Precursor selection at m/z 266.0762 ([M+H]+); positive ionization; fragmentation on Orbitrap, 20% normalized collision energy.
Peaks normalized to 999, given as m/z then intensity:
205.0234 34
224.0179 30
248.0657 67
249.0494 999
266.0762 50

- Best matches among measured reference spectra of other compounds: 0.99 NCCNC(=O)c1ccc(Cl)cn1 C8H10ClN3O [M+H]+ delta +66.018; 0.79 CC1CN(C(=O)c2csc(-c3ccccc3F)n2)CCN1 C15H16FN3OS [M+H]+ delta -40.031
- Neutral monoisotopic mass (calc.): 265.0685
- Possible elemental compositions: C6H11F4N3O4 (+1.3 ppm), C12H12FN3OS (+1.6 ppm), C11H14ClF2NO2 (+3.1 ppm), C10H17FNO2PS (-4.7 ppm); 11 CHNOPSFCl formulas within 5 ppm
- What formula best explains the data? C12H12FN3OS
- Compound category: Thiazoles
- Elucidated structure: NCCNC(=O)c1ncsc1-c1cccc(F)c1
